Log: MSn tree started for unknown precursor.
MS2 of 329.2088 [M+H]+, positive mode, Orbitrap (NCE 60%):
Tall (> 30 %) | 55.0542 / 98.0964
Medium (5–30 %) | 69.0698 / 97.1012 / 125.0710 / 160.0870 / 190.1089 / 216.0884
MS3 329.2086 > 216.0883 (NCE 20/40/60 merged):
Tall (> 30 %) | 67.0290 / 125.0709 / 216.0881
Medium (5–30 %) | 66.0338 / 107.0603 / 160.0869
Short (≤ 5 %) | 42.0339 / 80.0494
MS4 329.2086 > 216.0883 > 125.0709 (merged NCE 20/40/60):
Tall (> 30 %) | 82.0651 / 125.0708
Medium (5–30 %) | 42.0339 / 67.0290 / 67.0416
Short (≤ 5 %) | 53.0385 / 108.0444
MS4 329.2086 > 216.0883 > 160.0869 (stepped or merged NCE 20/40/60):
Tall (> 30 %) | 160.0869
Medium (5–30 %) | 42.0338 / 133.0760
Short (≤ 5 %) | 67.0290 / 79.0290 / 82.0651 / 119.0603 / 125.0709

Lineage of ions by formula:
C17H25N6O+ -(C7H15N)-> C10H10N5O+ -(C4HN3)-> C6H9N2O+
C17H25N6O+ -(C7H15N)-> C10H10N5O+ -(CN2O)-> C9H10N3+
formula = C17H24N6O
name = N-[1-(4,6-dimethylpyrimidin-2-yl)-1H-pyrazol-5-yl]-2,2,4-trimethylpyrrolidine-1-carboxamide
smiles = Cc1cc(C)nc(-n2nccc2NC(=O)N2CC(C)CC2(C)C)n1
